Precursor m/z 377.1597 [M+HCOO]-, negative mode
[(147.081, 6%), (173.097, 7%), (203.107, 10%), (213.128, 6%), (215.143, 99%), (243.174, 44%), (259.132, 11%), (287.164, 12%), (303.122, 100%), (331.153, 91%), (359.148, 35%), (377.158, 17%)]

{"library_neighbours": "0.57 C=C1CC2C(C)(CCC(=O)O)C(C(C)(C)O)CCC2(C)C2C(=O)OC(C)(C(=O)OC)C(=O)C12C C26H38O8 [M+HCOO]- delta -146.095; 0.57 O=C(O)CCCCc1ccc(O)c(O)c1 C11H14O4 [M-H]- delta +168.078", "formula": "C19H24O5", "precursor_ion": "C20H25O7-", "fragments": "331.153 C19H23O5-, 303.122 C17H19O5-, 287.164 C18H23O3-, 243.174 C17H23O-, 215.143 C15H19O-", "class": "Lipids and lipid-like molecules > Prenol lipids > Diterpenoids", "np_class": "Terpenoids > Diterpenoids", "smiles": "C=C1CC23CC1CCC2C12OC(=O)C(C)(CCC1O)C2C3C(=O)O", "name": "Gibberellin A61", "reported_from": "Prunus persica, Eriobotrya japonica", "instrument": "Orbitrap ID-X, MSn scans merged into one pseudo-MS2", "collision_energy": "stepped or merged NCE 20/30/40/60"}
